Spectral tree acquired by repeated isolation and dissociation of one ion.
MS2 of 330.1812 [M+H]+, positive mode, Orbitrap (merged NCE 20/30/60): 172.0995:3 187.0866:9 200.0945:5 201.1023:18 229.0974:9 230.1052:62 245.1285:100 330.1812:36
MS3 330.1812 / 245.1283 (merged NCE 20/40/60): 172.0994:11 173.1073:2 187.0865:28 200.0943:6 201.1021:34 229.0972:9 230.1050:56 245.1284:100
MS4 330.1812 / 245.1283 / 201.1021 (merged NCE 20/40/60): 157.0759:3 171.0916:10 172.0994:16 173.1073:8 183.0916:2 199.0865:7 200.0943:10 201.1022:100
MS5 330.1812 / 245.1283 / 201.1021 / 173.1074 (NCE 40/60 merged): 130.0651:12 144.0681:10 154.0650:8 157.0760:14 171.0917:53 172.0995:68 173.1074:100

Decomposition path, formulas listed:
C18H24N3O3+, minus C4H7NO gives C14H17N2O2+, minus C2H4O gives C12H13N2O+, minus CO gives C11H13N2+
{"formula": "C18H23N3O3", "name": "N-isopropyl-6,8-dimethoxy-4-methyl-1,3-dihydro-2H-pyrrolo[3,4-c]quinoline-2-carboxamide", "smiles": "COc1cc(OC)c2nc(C)c3c(c2c1)CN(C(=O)NC(C)C)C3"}
